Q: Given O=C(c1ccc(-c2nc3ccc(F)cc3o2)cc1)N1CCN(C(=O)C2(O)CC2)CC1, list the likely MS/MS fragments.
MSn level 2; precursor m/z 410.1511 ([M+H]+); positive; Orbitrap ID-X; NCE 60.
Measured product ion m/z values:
strong (>30%): 212.0511 [C13H7FNO+] 240.0462 [C14H7FNO2+]
medium (5-30%): 184.0561 [C12H7FN+]
weak (<5%): 157.0449
